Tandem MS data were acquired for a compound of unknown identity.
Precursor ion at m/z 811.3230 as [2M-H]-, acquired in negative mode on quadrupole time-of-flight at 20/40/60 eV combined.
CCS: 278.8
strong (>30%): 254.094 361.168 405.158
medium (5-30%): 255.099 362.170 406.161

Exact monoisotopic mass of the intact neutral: 406.1641. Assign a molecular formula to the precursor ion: C44H43N8O8-. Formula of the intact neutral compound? C22H22N4O4. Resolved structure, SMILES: C1(C(=O)N(C)c2ccccc2)CCN(C(=O)c2ccc3[nH]nc(C(=O)O)c3c2)CC1.
